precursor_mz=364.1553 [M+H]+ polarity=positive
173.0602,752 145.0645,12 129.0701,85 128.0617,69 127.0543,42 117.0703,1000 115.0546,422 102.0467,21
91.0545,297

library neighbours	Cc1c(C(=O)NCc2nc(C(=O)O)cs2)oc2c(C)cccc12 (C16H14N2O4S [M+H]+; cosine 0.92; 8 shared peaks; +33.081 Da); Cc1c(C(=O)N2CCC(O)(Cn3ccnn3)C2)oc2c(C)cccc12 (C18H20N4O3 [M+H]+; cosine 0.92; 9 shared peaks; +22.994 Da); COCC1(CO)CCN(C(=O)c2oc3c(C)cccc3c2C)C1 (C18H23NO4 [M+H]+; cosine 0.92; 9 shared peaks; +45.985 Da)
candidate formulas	C12H25ClF3N5S (+2.5 ppm), C22H21NO4 (+2.7 ppm), C16H23F2NO6 (-3.6 ppm); 76 CHNOPSFCl formulas within 10 ppm
formula	C22H21NO4
fragments	173.0602 C11H9O2+, 129.0701 C10H9+, 117.0703 C9H9+, 115.0546 C9H7+, 91.0545 C7H7+
smiles	Cc1cc2cc(C(=O)N3CC(C(=O)O)C(c4ccccc4)C3)oc2cc1C
instrument	Bruker timsTOF Pro 2
collision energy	60 eV
ccs	192.4
